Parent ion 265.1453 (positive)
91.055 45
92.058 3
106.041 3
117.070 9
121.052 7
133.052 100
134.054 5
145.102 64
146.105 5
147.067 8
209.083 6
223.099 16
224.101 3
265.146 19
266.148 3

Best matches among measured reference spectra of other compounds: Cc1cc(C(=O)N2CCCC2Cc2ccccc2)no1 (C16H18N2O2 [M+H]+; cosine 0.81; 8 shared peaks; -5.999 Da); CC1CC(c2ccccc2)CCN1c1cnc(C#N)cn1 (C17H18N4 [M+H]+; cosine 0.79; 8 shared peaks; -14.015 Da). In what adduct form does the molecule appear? [M+H]+. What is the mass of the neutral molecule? 264.1375. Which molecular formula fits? C16H16N4. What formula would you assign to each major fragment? 223.099 C13H11N4+, 145.102 C11H13+, 133.052 C6H5N4+, 117.070 C9H9+, 91.055 C7H7+. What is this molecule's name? rac-5-{[(1R,3S)-2,2-dimethyl-3-phenylcyclopropyl]amino}pyrazine-2-carbonitrile. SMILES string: CC1(C)C(Nc2cnc(C#N)cn2)C1c1ccccc1. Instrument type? Bruker timsTOF Pro 2. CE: 20 eV. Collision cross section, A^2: 169.1.
